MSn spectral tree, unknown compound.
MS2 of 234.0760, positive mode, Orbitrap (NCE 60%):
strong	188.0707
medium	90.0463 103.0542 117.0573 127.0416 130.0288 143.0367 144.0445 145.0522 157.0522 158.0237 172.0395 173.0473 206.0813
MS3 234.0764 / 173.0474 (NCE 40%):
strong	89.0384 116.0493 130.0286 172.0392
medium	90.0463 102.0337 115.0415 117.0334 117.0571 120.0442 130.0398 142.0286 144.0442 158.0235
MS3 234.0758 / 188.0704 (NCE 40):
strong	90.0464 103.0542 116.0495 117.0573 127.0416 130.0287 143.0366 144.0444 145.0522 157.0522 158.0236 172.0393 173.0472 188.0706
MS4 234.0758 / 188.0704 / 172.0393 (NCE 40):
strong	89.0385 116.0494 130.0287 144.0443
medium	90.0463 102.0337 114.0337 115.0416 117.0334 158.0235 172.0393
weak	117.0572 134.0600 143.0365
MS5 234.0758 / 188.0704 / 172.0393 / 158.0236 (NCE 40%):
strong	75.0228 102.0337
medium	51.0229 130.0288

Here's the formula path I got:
C12H12NO4+, minus C2H5O2 gives C10H7NO2+
C12H12NO4+, minus CH2O2 gives C11H10NO2+, minus CH4 gives C10H6NO2+, minus CH2 gives C9H4NO2+
- State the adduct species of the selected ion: [M+H]+
- Formula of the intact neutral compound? C12H11NO4
- Report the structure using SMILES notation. COc1cc2ccc(C(=O)O)nc2cc1OC
